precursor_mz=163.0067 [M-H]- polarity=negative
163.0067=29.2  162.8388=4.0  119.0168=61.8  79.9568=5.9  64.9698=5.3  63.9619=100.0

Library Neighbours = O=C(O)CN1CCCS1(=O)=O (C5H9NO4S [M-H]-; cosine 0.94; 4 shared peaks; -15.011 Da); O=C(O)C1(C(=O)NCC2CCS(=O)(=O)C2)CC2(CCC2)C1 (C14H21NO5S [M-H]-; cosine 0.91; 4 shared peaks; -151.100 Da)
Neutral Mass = 164.0143
Formula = C5H8O4S
Rdbe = 2
Smiles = O=C(O)C1CCS(=O)(=O)C1
Instrument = Orbitrap ID-X
Collision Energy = stepped or merged NCE 20/30
